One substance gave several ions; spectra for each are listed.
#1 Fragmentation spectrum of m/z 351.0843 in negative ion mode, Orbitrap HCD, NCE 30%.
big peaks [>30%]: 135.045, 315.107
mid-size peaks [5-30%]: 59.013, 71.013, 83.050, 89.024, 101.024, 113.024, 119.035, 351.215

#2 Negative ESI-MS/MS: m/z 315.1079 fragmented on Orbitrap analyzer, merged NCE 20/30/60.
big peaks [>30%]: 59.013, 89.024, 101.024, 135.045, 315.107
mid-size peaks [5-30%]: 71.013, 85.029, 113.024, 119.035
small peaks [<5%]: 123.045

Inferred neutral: 316.1149 from 351.0843 as [M+Cl]-, 316.1152 from 315.1079 as [M-H]-
Which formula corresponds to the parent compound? C14H20O8. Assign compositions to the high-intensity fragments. from the [M-H]- precursor, 135.045 C8H7O2-, 101.024 C4H5O3-, 89.024 C3H5O3-, 71.013 C3H3O2-, 59.013 C2H3O2-. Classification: Carbohydrates and carbohydrate conjugates. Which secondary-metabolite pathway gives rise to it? Shikimates and Phenylpropanoids; Phenylethanoids (C6-C2). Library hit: dopaol beta-D-glucoside. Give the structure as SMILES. OCC1OC(OCCc2ccc(O)c(O)c2)C(O)C(O)C1O. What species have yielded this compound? Sargentodoxa cuneata, Marchantia polymorpha, Aconitum napellus, Syringa reticulata and 3 more.
